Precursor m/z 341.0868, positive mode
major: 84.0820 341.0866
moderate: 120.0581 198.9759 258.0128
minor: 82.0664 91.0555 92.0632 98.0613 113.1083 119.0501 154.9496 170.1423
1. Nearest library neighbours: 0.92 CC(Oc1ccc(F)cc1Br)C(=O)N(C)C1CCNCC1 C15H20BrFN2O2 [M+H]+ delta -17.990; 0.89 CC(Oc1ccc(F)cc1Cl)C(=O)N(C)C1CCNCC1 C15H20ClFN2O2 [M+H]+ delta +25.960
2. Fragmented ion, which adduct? [M+H]+
3. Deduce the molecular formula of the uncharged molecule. C15H21BrN2O2
4. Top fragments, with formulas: 258.0128 C10H13BrNO2+, 198.9759 C8H8BrO+, 154.9496 C6H4Br+, 120.0581 C8H8O+, 84.0820 C5H10N+
5. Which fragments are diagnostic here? 84.0820 = tetrahydropyridinium (piperidine type)
6. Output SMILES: c1cccc(Br)c1OC(C)C(=O)N(C)C1CCNCC1
7. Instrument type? Bruker timsTOF Pro 2
8. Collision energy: stepped 20/40/60 eV
9. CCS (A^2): 170.7
